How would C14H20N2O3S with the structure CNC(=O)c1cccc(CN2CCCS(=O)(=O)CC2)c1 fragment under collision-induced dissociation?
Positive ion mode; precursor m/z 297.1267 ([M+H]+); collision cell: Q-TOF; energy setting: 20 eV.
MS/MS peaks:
[119.045]=3;[119.050]=16 = C8H7O+;[148.076]=100 = C9H10NO+;[150.092]=7 = C9H12NO+;[220.145]=30;[266.087]=31 = C13H16NO3S+;[297.128]=76 = C14H21N2O3S+
Ion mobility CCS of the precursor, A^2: 174.6
